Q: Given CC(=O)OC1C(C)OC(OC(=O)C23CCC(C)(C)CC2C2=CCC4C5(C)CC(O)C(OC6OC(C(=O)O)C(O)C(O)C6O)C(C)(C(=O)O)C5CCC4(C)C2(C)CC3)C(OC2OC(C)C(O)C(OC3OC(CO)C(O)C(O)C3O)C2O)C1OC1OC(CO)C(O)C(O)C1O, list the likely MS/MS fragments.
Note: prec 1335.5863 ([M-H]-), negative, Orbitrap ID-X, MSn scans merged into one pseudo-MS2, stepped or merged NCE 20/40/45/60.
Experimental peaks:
mass:71.014 relInt:41 / mass:72.993 relInt:73 / mass:73.029 relInt:30 / mass:85.029 relInt:82 / mass:101.024 relInt:34 / mass:103.003 relInt:32 / mass:113.024 relInt:100 / mass:193.035 relInt:41
